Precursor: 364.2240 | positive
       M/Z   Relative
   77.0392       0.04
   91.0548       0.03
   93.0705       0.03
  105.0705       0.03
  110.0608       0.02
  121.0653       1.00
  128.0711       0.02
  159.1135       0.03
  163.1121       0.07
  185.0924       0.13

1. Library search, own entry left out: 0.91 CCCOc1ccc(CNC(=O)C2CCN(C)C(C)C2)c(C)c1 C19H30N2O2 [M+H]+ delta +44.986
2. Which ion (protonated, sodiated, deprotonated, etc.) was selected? [M+H]+
3. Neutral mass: 363.2158
4. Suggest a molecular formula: C19H29N3O4
5. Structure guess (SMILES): CNC(=O)CC1CN(C(=O)NCc2ccc(C)cc2OC(C)C)CC1O
6. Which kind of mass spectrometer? Bruker timsTOF Pro 2
7. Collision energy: 40 eV
8. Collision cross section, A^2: 192.7
